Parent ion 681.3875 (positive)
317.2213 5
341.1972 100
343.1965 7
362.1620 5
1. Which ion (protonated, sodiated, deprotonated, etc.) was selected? [2M+H]+
2. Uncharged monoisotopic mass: 340.1899
3. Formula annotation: C19H24N4O2
4. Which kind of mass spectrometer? Bruker timsTOF Pro 2
5. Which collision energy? 20/40/60 eV combined
6. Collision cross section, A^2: 258.6
